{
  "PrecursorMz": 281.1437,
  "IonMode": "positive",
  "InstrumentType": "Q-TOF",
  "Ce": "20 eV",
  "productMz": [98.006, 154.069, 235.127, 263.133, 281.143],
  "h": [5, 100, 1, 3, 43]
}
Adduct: [M+H]+
Formula: C13H20N4OS
Precursor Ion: C13H21N4OS+
Fragments: 263.133 C13H19N4S+, 154.069 C8H12NS+, 98.006 C4H4NS+
Neutral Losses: H2O (water) to 263.133
Smiles: CC(O)Cc1cn(Cc2csc(C(C)(C)C)n2)nn1
Name: 1-{1-[(2-tert-butyl-1,3-thiazol-4-yl)methyl]-1H-1,2,3-triazol-4-yl}propan-2-ol
